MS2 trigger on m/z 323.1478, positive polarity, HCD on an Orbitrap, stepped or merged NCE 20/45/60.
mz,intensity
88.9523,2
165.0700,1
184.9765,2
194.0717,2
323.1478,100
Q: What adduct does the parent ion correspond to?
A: [M+Na]+
Q: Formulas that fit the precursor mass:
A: C16H20N4O2 (-0.2 ppm), C11H23F3N4S (-3.2 ppm), C10H26Cl2N6 (-3.4 ppm); 14 CHNOPSFCl formulas within 5 ppm
Q: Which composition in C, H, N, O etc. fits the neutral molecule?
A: C16H20N4O2
Q: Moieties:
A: amide; pyridine; piperidine
Q: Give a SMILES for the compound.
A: CC(C)c1nnc(C2CCN(C(=O)c3ccccn3)CC2)o1
